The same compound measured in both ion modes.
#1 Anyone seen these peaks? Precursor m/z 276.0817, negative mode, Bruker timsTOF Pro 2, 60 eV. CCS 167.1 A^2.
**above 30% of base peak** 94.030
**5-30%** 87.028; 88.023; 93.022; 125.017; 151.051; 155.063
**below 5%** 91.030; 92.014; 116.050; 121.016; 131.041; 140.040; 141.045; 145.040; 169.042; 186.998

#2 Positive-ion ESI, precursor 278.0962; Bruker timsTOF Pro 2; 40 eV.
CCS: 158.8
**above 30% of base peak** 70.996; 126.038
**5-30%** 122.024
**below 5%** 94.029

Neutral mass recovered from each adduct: 277.0890 from 276.0817 as [M-H]-; 277.0889 from 278.0962 as [M+H]+.
Q: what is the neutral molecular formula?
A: C13H15N3O2S
Q: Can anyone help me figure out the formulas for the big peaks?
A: from the [M-H]- precursor, 151.051 C7H7N2O2-; 125.017 C5H5N2S-; 94.030 C5H4NO-; 93.022 C5H3NO-; 91.030 C5H3N2-
Q: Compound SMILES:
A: CCc1nc(CN(C)C(=O)c2cccnc2O)cs1
